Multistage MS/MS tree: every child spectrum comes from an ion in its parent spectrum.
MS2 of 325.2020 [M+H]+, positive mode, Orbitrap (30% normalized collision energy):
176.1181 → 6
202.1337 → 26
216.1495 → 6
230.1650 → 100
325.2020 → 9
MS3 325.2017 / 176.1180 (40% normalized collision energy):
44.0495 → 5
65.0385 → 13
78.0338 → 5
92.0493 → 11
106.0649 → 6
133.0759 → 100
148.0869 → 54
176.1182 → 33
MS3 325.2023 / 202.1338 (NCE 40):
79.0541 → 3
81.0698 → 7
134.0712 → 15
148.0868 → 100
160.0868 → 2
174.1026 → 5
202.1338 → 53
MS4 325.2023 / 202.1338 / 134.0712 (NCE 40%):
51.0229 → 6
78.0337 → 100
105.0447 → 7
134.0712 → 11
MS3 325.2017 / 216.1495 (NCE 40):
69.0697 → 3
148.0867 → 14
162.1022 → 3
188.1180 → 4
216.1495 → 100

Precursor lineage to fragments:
C19H25N4O+, minus C9H11NO gives C10H14N3+
C19H25N4O+, minus C7H9NO gives C12H16N3+, minus C5H8 gives C7H8N3+
C19H25N4O+, minus C6H7NO gives C13H18N3+
- Provide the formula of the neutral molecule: C19H24N4O
- SMILES: c1cc(OCC2CCCN(c3cc(C4CCC4)ncn3)C2)ccn1
